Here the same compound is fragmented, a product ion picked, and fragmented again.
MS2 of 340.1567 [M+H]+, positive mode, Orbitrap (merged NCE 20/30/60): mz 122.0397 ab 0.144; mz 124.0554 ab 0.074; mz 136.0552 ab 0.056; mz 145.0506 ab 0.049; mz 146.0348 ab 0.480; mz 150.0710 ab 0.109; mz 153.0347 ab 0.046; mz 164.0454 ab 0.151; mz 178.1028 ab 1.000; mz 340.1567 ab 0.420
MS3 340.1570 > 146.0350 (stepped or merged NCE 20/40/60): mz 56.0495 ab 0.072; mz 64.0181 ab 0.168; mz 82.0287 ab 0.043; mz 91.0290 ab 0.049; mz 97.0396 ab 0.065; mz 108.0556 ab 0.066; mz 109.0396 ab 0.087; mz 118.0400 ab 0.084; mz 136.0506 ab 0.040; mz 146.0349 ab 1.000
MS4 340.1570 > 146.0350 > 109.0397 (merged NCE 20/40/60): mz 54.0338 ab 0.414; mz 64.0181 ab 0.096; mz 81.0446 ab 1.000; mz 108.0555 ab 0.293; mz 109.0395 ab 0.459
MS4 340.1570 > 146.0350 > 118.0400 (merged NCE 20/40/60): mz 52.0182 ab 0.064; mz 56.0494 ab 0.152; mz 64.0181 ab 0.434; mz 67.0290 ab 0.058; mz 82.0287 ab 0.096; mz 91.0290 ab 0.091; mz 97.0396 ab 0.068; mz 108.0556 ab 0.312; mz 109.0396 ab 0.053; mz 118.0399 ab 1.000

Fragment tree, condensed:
C18H19FN5O+ -(C11H15FN2)-> C7H4N3O+ -(CO)-> C6H4N3+
Formula	C18H18FN5O
Smiles	O=C(NC1CCCN(c2ccccc2F)C1)c1cnn2cccnc12
